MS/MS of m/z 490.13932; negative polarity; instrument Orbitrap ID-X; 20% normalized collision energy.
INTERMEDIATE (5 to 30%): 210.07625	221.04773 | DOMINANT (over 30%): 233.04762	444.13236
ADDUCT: [M+HCOO]-
CANDIDATE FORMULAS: C15H29ClF4NO5P (+0.7 ppm), C22H24ClN3O5 (+1.5 ppm), C11H27Cl2F2N7O5 (-1.7 ppm), C20H20F5N3O3 (-3.1 ppm), C16H26ClF2N3O7 (-3.6 ppm); 118 CHNOPSFCl formulas within 5 ppm
FORMULA: C22H24ClN3O5
PRECURSOR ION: C23H25ClN3O7-
RDBE: 12
CLASS: Piperidines
GROUPS: amide, lactam, methoxy, aniline nitrogen, benzene ring, piperidine, aryl chloride
SMILES: COc1cc(C(=O)N2CCC3(CC2)NC(=O)c2ccc(Cl)cc2N3)cc(OC)c1OC
NAME: 7'-CHLORO-1-(3,4,5-TRIMETHOXYBENZOYL)-3',4'-DIHYDRO-1'H-SPIRO[PIPERIDINE-4,2'-QUINAZOLIN]-4'-ONE
